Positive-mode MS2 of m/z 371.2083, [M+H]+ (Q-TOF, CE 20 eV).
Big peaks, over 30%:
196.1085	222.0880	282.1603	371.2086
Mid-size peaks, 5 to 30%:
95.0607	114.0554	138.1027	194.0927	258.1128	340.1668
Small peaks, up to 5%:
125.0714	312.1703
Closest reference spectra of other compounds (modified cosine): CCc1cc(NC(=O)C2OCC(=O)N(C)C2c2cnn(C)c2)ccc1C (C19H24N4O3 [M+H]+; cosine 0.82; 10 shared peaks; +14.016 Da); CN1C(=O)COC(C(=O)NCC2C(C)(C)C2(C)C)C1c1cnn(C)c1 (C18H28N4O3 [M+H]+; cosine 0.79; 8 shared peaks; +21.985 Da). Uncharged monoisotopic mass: 370.2005. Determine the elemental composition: C20H26N4O3. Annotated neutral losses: CH5N (methylamine) to 340.1668. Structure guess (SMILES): CCc1ccc(CC)c(NC(=O)C2OCC(=O)N(C)C2c2cnn(C)c2)c1.
